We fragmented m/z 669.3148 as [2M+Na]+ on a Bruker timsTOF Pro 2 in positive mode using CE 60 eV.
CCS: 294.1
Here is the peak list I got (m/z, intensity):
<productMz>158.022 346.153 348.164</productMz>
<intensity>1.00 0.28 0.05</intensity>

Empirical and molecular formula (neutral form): C19H21N3O2. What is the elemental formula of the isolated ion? C38H42N6NaO4+. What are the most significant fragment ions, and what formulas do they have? 346.153 C19H21N3NaO2+, 158.022 C7H5NNaO2+. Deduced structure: C1CC1CN1CCN(C(=O)c2ccc(C)[nH]c2=O)c2ccccc21.
